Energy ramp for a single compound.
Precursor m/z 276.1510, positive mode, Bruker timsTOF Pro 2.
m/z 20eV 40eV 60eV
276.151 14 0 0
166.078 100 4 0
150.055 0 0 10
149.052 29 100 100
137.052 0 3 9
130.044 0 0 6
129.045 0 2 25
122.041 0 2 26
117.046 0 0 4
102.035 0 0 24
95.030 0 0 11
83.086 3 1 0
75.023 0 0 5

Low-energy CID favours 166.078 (C8H9FN3+), whereas high-energy CID favours 149.052 (C8H6FN2+).
{"adduct": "[M+H]+", "formula": "C15H18FN3O", "smiles": "O=C(CCCC1CC1)NCc1nc2c(F)cccc2[nH]1"}
